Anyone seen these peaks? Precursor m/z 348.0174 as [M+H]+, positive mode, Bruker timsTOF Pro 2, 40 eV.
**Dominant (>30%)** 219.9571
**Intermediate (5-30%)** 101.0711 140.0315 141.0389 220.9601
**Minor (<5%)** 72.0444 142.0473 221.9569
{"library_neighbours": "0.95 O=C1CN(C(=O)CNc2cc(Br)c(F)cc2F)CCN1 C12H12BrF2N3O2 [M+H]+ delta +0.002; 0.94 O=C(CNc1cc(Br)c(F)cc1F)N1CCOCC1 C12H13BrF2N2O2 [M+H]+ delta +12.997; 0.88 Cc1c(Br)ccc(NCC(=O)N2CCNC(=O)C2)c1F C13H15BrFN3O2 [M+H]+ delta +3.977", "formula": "C12H12BrF2N3O2", "smiles": "O=C1CN(C(=O)CNc2c(F)cc(F)cc2Br)CCN1", "name": "4-{2-[(2-bromo-4,6-difluorophenyl)amino]acetyl}piperazin-2-one"}
